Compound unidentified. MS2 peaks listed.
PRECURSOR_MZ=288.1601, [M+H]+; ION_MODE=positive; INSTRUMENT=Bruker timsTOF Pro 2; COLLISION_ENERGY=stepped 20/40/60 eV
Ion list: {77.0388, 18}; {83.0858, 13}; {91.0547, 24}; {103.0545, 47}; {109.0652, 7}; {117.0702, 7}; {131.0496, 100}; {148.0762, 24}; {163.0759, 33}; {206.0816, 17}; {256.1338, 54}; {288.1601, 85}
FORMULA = C17H21NO3
SMILES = COC(=O)c1ccc(CCNC(=O)CC2C=CCC2)cc1
